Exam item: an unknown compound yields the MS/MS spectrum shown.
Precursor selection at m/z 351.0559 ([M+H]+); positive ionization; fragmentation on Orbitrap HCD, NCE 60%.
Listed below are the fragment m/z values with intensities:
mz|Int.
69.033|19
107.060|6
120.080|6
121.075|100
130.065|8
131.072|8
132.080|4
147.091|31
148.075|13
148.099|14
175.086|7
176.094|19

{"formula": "C16H15ClN2O3S", "smiles": "O=C1CCCN1c1cccc(NS(=O)(=O)c2cccc(Cl)c2)c1"}
